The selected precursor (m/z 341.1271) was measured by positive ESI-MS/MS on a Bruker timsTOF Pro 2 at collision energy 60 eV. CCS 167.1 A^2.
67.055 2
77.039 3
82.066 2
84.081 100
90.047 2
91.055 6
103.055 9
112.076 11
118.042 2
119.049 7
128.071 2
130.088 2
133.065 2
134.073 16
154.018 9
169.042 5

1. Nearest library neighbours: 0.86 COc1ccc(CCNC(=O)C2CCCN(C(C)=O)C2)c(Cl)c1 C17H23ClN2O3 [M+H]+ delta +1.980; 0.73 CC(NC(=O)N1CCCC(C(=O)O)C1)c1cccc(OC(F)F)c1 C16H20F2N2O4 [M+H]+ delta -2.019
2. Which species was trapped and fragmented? [M+H]+
3. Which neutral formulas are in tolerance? C16H21ClN2O4 (+2.5 ppm), C22H16N2O2 (-4.0 ppm), C13H22ClF5O2 (-8.9 ppm); 71 CHNOPSFCl formulas within 10 ppm
4. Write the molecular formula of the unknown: C16H21ClN2O4
5. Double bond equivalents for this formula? 7
6. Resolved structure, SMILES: COc1cc(CCNC(=O)N2CCCC(C(=O)O)C2)ccc1Cl
